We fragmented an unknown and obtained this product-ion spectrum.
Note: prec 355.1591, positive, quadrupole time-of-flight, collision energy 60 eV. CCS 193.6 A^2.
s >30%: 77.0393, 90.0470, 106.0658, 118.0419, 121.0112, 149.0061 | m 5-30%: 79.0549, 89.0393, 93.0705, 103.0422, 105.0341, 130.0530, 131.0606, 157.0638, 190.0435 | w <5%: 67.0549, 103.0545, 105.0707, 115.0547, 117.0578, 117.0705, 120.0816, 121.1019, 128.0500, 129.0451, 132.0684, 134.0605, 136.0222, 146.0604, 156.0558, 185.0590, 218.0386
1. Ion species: [M+H]+
2. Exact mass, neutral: 354.1514
3. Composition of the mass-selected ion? C19H23N4OS+
4. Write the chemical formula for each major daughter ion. 149.0061 C8H5OS+; 121.0112 C7H5S+; 106.0658 C7H8N+; 90.0470 C7H6+; 77.0393 C6H5+
5. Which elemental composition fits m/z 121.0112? C7H5S+
6. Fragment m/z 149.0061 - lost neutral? C11H18N4
7. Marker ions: 105.0341 = benzoyl; 77.0393 = phenyl
8. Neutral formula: C19H22N4OS
9. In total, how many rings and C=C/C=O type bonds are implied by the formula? 11
10. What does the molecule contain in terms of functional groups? amide; thioether; benzene ring
11. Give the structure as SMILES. O=C(c1ccc(CSc2nnc[nH]2)cc1)N1CC2(CCC2)C1C1CC1
12. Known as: 1-cyclopropyl-2-{4-[(4H-1,2,4-triazol-3-ylsulfanyl)methyl]benzoyl}-2-azaspiro[3.3]heptane
